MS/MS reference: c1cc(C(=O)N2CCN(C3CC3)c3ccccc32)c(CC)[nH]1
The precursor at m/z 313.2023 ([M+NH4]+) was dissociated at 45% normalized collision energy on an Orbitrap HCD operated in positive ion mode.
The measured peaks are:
S (>30%) at m/z 154.1224.
M (5-30%) at m/z 160.0868, 152.1068, 126.0911, 84.0804, 83.0726, 71.0488.
W (<5%) at m/z 177.1023, 151.0863, 145.0756, 133.0756, 111.1038, 110.0963, 96.0805, 82.0648, 70.0648, 69.0330, 67.0539, 55.0540, 44.0493.
